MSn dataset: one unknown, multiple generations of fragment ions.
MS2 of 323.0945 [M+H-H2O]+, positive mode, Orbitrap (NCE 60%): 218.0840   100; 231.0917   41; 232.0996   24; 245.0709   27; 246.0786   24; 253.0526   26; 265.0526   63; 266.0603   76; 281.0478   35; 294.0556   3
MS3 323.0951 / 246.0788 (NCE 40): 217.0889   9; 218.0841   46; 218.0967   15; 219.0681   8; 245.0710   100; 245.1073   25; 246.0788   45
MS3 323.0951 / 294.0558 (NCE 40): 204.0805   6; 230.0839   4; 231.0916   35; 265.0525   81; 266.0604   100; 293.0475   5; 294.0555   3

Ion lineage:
C19H16ClN2O+, minus C3H6Cl gives C16H10N2O+
C19H16ClN2O+, minus C2H5 gives C17H11ClN2O+
Q: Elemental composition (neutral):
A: C19H17ClN2O2
Q: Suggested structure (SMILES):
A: CCCN1C(=O)C(O)(c2c[nH]c3ccccc23)c2cc(Cl)ccc21
